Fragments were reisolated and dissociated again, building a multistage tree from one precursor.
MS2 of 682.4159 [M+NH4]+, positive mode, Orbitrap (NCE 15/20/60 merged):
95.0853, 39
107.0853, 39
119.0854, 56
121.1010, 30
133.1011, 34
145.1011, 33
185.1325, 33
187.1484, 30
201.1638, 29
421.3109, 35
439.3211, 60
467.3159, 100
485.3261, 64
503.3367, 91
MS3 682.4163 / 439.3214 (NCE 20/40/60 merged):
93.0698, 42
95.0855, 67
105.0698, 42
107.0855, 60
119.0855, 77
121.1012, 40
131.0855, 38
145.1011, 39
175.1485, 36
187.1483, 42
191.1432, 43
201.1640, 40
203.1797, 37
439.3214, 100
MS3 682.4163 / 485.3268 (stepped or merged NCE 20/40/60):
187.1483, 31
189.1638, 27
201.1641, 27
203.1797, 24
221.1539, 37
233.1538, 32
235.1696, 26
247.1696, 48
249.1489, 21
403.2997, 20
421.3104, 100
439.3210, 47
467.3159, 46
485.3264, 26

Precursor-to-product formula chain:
C36H60NO11+, minus C7H17NO8 gives C29H43O3+
C36H60NO11+, minus C6H15NO6 gives C30H45O5+
Formula	C36H56O11
Class	Lipids and lipid-like molecules > Prenol lipids > Triterpenoids
Np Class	Terpenoids; Triterpenoids; Oleanane triterpenoids
Smiles	C1(O)C(OC(=O)C23CCC(C)(C)C(O)C2C2=CCC4C5(C)CCC(O)C(C)(C(=O)O)C5CCC4(C)C2(C)CC3)OC(CO)C(O)C1O
Name	Ilexhainanoside D
